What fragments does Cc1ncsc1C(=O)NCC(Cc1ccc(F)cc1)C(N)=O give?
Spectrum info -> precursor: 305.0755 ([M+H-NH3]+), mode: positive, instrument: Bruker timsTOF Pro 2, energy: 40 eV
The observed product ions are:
strong (>30%): 115.0544 126.0011 135.0607
medium (5-30%): 98.0066 109.0449 127.9964 133.0454
weak (<5%): 70.9948
CCS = 161.1
